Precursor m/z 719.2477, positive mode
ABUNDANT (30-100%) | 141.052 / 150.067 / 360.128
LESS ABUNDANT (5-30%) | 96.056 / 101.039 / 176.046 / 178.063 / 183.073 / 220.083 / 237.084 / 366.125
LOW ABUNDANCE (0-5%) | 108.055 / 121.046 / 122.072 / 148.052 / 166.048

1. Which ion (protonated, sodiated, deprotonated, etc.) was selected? [2M+H]+
2. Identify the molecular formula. C17H15F2N5O2
3. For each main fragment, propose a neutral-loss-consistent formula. 237.084 C12H11F2N2O+; 220.083 C9H10N5O2+; 176.046 C8H6N3O2+; 150.067 C7H8N3O+; 96.056 C4H6N3+
4. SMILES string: CC(c1noc(C2CC(=O)N(c3cn[nH]c3)C2)n1)c1c(F)cccc1F
5. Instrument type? Bruker timsTOF Pro 2
6. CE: 60 eV
7. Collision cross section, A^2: 251.7
